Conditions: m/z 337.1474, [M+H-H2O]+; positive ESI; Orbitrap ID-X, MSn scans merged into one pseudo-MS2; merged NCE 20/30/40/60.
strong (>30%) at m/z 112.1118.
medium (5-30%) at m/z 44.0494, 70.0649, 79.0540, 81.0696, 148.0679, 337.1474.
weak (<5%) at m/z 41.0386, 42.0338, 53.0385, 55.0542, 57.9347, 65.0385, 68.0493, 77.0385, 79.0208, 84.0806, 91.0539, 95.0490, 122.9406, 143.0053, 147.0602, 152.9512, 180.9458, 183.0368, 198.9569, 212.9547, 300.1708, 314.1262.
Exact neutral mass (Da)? 354.1510. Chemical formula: C18H24ClFN2O2. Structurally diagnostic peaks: 91.0539 = benzyl/tropylium. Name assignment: 3-[3-(3-chloro-4-fluorophenyl)cyclobutyl]-1-[(1-hydroxycyclopentyl)methyl]-1-methylurea. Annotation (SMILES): CN(CC1(O)CCCC1)C(=O)NC1CC(c2ccc(F)c(Cl)c2)C1.
